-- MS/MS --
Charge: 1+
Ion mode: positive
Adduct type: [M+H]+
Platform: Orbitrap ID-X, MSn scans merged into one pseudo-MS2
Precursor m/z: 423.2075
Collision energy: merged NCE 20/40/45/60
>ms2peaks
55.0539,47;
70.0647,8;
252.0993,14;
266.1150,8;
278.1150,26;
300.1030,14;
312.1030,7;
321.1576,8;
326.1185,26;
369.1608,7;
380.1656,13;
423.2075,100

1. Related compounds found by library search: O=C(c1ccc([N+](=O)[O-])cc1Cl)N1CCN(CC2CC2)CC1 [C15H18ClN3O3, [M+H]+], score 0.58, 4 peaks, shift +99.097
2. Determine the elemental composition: C21H26N8S
3. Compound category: Organoheterocyclic compounds > Diazinanes > Piperazines
4. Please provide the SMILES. CSc1ccccc1Nc1nc(N2CCNCC2)nc2c(NCC3CC3)ncnc12
5. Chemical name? KHK-IN-1
